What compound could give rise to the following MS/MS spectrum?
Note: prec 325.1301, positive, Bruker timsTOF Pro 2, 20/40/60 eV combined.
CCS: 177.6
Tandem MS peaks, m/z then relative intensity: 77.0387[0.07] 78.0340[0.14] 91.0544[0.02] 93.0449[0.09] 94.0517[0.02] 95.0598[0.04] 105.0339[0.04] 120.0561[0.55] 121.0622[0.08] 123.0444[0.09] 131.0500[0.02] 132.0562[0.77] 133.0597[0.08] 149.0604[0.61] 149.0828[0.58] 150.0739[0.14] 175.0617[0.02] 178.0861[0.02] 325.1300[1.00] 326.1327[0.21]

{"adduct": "[M+H]+", "precursor_ion": "C17H17N4O3+", "fragments": "149.0828 C7H9N4+; 149.0604 C9H9O2+; 132.0562 C7H6N3+", "formula": "C17H16N4O3", "rdbe": "12", "smiles": "O=C(Cc1ccc2c(c1)OCCO2)NCc1nnc2ccccn12", "name": "2-(2,3-dihydro-1,4-benzodioxin-6-yl)-N-({[1,2,4]triazolo[4,3-a]pyridin-3-yl}methyl)acetamide"}
